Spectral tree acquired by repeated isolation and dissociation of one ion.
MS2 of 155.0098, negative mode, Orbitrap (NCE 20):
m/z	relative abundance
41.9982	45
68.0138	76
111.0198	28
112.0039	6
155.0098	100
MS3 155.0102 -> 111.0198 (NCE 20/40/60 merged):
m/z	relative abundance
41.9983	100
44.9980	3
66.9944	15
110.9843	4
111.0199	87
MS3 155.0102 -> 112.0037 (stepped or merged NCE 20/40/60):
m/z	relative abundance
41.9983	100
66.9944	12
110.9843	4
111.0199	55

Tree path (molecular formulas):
C5H3N2O4- -(CO2)-> C4H3N2O2-
C5H3N2O4- -(CHNO)-> C4H2NO3-
ADDUCT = [M-H]-
FORMULA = C5H4N2O4
SMILES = O=C(O)c1c[nH]c(=O)[nH]c1=O
NAME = 2,4-Dihydroxypyrimidine-5-carboxylic acid
